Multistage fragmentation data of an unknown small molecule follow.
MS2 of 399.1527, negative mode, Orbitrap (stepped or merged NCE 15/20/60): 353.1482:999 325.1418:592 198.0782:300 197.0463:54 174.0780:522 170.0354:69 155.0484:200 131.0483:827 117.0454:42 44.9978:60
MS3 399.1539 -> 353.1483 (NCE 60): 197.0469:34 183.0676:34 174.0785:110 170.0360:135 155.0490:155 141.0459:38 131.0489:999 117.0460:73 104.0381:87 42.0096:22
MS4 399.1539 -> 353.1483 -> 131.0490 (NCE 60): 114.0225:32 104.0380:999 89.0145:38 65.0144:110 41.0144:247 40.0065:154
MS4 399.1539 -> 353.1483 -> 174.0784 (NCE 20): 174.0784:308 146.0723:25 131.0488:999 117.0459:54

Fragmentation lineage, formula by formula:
C17H19N8O4- -(CH2O2)-> C16H17N8O2- -(C9H12N5O2)-> C7H5N3-
C17H19N8O4- -(CH2O2)-> C16H17N8O2- -(C8H9N3O2)-> C8H8N5-
Adduct	[M+HCOO]-
Formula	C16H18N8O2
Smiles	Cn1nnnc1-c1cccc(NC(=O)c2cn(CC3(C)COC3)nn2)c1
